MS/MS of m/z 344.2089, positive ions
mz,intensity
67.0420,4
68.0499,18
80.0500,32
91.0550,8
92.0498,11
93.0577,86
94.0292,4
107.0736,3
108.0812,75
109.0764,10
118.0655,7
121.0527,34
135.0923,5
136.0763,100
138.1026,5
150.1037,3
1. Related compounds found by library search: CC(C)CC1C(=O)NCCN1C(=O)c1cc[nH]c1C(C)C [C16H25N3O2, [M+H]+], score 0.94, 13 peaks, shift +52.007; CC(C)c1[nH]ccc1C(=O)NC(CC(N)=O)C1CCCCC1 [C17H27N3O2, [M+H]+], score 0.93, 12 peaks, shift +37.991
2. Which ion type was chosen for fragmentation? [M+H]+
3. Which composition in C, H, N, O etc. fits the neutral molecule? C18H25N5O2
4. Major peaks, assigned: 136.0763 C8H10NO+; 108.0812 C7H10N+; 93.0577 C6H7N+
5. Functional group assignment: amide; pyrrolidine; pyrazole
6. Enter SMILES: Cc1c(C2CN(C(=O)c3cc[nH]c3C(C)C)CC2C(N)=O)cnn1C
7. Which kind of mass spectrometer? Bruker timsTOF Pro 2
8. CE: 60 eV
9. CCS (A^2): 185.4
